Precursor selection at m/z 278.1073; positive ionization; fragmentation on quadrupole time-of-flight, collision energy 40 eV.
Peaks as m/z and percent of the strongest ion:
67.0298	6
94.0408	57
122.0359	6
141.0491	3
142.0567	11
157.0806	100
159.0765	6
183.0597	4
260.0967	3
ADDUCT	[M+H]+
FORMULA	C12H15N5OS
SMILES	CC(C)(C)c1csc(NC(=O)c2nccnc2N)n1
